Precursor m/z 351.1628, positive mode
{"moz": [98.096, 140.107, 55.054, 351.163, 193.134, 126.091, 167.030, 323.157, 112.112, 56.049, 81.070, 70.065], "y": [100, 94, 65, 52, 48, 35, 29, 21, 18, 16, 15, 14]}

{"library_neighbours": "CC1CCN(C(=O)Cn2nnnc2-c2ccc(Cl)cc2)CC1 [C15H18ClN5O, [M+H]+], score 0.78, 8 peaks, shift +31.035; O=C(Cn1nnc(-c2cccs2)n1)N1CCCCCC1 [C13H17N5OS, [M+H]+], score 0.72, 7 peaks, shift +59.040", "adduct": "[M+H]+", "formula": "C17H20F2N4O2", "precursor_ion": "C17H21F2N4O2+", "smiles": "C(Oc1cc(F)cc(F)c1)c1cn(CC(=O)N2CCCCC2C)nn1", "instrument": "Orbitrap ID-X, MSn scans merged into one pseudo-MS2", "collision_energy": "merged NCE 15/20/30/40/60"}
